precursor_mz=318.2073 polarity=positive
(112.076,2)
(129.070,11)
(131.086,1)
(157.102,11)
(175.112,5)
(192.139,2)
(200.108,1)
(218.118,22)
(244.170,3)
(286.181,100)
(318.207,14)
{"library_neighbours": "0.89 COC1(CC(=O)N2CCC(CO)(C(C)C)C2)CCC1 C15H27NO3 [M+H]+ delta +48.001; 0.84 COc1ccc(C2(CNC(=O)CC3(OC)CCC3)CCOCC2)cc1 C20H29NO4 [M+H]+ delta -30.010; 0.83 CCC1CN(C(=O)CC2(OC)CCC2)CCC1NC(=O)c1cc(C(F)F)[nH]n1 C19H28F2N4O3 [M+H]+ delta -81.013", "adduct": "[M+H]+", "formula": "C19H27NO3", "fragments": "286.181 C18H24NO2+; 218.118 C13H16NO2+; 175.112 C12H15O+; 157.102 C12H13+; 129.070 C10H9+", "smiles": "COC1(CC(=O)NCC2(c3ccccc3)CCOCC2)CCC1", "instrument": "Bruker timsTOF Pro 2", "collision_energy": "20 eV", "ccs": "177.6"}
